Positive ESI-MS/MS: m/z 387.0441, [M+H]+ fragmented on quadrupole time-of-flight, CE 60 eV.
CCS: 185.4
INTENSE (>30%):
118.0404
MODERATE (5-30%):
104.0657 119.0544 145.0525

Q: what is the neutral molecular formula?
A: C17H15BrN4O2
Q: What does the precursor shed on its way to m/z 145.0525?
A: C10H11BrO2
